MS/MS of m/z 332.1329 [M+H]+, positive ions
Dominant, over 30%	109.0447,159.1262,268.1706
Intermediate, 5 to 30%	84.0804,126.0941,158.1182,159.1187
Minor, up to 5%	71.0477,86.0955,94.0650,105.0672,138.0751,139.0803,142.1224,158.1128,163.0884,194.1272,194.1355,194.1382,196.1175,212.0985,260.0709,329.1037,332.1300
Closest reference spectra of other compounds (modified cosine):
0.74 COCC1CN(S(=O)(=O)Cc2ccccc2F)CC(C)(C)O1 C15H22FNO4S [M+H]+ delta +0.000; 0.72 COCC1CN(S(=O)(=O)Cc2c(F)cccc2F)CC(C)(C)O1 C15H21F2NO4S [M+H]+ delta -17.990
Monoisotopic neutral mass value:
331.1254
What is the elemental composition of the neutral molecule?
C15H22FNO4S
Notable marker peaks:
109.0447 = fluorobenzyl
Elucidated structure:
COCC1CN(S(=O)(=O)Cc2cccc(F)c2)CC(C)(C)O1
Instrument:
Bruker timsTOF Pro 2
Energy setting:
20 eV
Collision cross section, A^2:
167.4
